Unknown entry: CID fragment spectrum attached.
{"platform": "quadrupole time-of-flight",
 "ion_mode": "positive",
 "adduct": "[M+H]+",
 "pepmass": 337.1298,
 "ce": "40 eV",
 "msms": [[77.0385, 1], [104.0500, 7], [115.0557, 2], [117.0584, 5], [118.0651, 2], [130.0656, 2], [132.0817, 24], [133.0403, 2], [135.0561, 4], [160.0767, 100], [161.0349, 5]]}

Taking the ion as [M+H]+, the neutral mass is 337.1298 - 1.0073 = 336.1225 Da.
Candidates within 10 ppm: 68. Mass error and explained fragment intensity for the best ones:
C18H16N4O3 +0.8 ppm, 100%
C11H16N10OS -1.2 ppm, 100%
C15H17FN4O4 -2.6 ppm, 100%
C13H17ClN8O +3.4 ppm, 100%
C12H17N8O2P +3.9 ppm, 100%
Fragment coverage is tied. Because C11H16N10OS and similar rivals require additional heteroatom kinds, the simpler C18H16N4O3 is chosen (+0.8 ppm; RDBE 13).
Assign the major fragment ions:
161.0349 C8H5N2O2+, loss of C10H12N2O
160.0767 C10H10NO+, loss of C8H7N3O2
132.0817 C9H10N+, loss of C9H7N3O3
117.0584 C8H7N+, loss of C10H10N3O3
104.0500 C7H6N+, loss of C11H11N3O3
The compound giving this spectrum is 2-oxo-N-(5-oxo-1-phenylpyrrolidin-3-yl)-2,3-dihydro-1H-1,3-benzodiazole-5-carboxamide, C18H16N4O3, SMILES O=C(NC1CC(=O)N(c2ccccc2)C1)c1ccc2[nH]c(=O)[nH]c2c1.
